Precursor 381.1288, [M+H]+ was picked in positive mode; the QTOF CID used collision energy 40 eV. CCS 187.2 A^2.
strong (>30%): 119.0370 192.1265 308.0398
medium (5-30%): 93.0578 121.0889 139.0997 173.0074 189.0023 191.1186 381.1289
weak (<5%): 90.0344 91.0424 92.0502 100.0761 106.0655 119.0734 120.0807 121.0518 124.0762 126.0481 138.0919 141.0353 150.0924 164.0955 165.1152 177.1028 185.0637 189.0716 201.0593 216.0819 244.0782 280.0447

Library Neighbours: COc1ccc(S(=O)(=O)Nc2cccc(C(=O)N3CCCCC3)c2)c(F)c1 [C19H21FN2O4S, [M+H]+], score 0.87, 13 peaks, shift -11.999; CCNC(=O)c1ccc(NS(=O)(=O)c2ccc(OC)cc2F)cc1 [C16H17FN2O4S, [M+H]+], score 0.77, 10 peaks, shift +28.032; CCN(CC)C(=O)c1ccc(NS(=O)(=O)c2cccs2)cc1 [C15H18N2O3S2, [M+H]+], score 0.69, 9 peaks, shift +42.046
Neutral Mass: 380.1206
Formula: C18H21FN2O4S
Smiles: CCN(CC)C(=O)c1cccc(NS(=O)(=O)c2ccc(OC)cc2F)c1
